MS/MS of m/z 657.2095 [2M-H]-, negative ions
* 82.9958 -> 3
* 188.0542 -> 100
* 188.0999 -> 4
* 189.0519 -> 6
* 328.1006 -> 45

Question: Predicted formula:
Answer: C18H19NO3S
Question: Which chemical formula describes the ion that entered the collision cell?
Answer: C36H37N2O6S2-
Question: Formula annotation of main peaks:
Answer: 328.1006 C18H18NO3S-, 188.0542 C11H10NS-
Question: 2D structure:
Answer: O=C(O)C1CCC(C(=O)N(Cc2ccsc2)c2ccccc2)C1
Question: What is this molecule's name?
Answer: rac-(1R,3S)-3-{phenyl[(thiophen-3-yl)methyl]carbamoyl}cyclopentane-1-carboxylic acid
Question: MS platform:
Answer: Bruker timsTOF Pro 2
Question: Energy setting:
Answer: 40 eV
Question: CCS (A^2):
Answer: 247.9
